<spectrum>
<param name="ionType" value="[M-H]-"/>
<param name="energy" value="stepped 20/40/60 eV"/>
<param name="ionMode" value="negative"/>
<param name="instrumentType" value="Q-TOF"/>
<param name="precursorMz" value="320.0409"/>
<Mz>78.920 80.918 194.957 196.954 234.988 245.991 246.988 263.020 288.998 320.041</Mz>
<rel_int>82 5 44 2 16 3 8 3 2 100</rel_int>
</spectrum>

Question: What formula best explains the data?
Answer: C14H16BrN3O
Question: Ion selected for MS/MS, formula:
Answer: C14H15BrN3O-
Question: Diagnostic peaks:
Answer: 78.920 = bromide
Question: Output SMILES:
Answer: CNC(=O)C1CCCC1Nc1ccc(Br)cc1C#N
